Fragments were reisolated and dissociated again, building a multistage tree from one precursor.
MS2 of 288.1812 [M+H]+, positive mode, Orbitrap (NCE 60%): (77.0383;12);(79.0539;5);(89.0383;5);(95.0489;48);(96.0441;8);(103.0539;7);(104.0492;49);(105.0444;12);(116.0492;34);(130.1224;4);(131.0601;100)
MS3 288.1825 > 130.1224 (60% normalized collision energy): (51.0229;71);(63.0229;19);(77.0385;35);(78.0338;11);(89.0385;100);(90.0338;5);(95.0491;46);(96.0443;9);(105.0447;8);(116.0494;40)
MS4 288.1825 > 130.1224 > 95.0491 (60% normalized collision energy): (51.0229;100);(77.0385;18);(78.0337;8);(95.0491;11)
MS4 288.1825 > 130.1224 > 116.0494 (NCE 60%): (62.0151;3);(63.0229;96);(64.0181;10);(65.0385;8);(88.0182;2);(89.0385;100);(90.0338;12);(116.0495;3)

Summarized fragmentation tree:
C15H22N5O+ -(C8H6N4)-> C7H16NO+ -(CH9N)-> C6H7O+
{"formula": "C15H21N5O", "smiles": "CCCC(C)CC(=O)NCc1ccc(-c2nn[nH]n2)cc1"}
